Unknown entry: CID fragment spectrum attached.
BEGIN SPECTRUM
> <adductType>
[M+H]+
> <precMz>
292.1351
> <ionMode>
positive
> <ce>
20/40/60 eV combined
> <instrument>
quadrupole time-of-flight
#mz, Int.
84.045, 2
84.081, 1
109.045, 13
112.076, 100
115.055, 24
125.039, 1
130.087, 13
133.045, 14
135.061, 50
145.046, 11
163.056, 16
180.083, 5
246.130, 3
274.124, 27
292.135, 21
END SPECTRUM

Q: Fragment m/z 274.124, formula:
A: C16H17FNO2+
Q: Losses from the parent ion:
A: H2O (water) to 274.124
Q: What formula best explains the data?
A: C16H18FNO3
Q: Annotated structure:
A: c1cc(C=CCC(=O)NC2CCC(C(=O)O)C2)ccc1F
